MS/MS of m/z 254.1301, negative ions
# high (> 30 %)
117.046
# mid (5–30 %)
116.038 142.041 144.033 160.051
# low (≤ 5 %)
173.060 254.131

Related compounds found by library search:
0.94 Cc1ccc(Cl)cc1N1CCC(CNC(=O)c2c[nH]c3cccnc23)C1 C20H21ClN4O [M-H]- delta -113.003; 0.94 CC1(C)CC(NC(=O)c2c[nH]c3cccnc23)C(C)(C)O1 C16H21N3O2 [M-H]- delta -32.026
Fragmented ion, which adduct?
[M-H]-
Formula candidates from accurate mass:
C15H17N3O (+0.8 ppm), C7H21N5O3S (+3.4 ppm), C13H22NO2P (-5.6 ppm), C8H14FN9 (+6.9 ppm), C9H19F2N3O3 (-8.1 ppm); 10 CHNOPSFCl formulas within 10 ppm
Proposed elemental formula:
C15H17N3O
Present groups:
amide, pyridine
Proposed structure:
O=C(NCC1(C2CC2)CC1)c1c[nH]c2cccnc12
Instrument:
Bruker timsTOF Pro 2
Collision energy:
40 eV
Collision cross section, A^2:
163.2
